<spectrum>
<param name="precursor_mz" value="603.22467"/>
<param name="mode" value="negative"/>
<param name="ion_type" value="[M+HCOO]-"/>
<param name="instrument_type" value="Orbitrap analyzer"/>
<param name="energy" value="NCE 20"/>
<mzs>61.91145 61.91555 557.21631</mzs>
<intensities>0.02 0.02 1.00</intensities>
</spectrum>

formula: C26H34N6O6S
smiles: NC(N)=NCCCCC(=O)Nc1ccc(CC(NC(=O)C2CCCN2S(=O)(=O)c2ccccc2)C(=O)O)cc1
